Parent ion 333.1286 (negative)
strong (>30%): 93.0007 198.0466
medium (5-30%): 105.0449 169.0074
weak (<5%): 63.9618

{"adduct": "[M-H]-", "formula": "C17H22N2O3S", "smiles": "c1c(CNc2ccc(NS(=O)(=O)CC)cc2)ccc(C)c1OC", "name": "N-(4-{[(3-methoxy-4-methylphenyl)methyl]amino}phenyl)ethane-1-sulfonamide", "instrument": "Bruker timsTOF Pro 2", "collision_energy": "40 eV", "ccs": "192.6"}
